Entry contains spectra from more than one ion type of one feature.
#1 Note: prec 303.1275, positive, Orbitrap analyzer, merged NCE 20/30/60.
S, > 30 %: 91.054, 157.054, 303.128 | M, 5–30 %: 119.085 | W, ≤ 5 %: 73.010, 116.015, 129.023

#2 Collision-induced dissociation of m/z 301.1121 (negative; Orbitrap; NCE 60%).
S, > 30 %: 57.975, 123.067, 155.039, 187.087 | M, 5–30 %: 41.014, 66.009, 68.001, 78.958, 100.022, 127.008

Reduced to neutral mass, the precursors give 302.1202 from 303.1275 as [M+H]+; 302.1194 from 301.1121 as [M-H]-.
1. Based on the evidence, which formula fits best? C15H18N4OS
2. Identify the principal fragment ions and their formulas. from the [M-H]- precursor, 155.039 C5H7N4S-; 127.008 C3H3N4S-; 123.067 C5H7N4-; 66.009 C2N3-
3. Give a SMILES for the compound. c1cccc(C(CC)C(=O)Nc2nnc3n2CCCS3)c1
